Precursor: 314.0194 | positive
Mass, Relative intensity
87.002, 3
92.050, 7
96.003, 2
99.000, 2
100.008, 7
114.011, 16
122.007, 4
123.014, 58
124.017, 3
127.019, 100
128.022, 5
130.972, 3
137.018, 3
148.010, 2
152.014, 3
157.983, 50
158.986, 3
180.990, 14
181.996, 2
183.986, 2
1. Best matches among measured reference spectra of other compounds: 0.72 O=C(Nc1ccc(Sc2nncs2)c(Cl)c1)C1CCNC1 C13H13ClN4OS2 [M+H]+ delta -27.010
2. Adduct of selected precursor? [M+H]+
3. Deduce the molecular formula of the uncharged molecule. C12H12ClN3OS2
4. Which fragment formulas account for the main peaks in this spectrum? 157.983 C6H5ClNS+; 123.014 C6H5NS+; 122.007 C6H4NS+; 92.050 C6H6N+
5. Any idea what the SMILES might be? CC(C)C(=O)Nc1ccc(Sc2nncs2)c(Cl)c1
6. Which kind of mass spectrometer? Bruker timsTOF Pro 2
7. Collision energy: 60 eV
8. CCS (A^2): 173.4
